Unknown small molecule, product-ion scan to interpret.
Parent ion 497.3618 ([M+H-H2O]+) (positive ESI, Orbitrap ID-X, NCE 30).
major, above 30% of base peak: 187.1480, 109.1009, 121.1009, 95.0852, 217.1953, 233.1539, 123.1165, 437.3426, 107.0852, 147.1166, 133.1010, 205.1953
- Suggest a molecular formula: C32H50O5
- Assign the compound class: Lipids and lipid-like molecules / Prenol lipids
- Write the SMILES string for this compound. CC(=O)OC1CCC2(C)C(CCC3(C)C2C(O)C=C2C4C(C)C(C)CCC4(C)CCC23C)C1(C)C(=O)O
- Molecule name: 3-O-acetyl-11-hydroxy-beta-boswellic acid
- Taxa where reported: Boswellia sacra
